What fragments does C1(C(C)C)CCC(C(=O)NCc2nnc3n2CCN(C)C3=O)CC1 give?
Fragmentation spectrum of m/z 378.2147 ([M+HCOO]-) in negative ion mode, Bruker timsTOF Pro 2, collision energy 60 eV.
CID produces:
- 332.2103 / 7 [C17H26N5O2-]
- 180.0896 / 24 [C7H10N5O-]
- 168.1398 / 100 [C10H18NO-]
- 166.1170 / 3
- 151.0632 / 5 [C6H7N4O-]
- 67.0304 / 73
CCS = 198.8
